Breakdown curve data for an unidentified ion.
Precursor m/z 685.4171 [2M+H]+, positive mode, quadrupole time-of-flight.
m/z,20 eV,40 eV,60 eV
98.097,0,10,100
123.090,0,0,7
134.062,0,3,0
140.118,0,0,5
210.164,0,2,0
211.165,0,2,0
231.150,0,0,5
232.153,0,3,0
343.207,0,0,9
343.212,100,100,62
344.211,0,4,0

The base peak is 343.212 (C19H27N4O2+) when the collision energy is low and 98.097 (C6H12N+) when it is high.
Elemental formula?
C19H26N4O2
Any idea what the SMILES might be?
Cc1ccc(CC(=O)N2CCCCCC2c2noc(C(C)C)n2)cn1
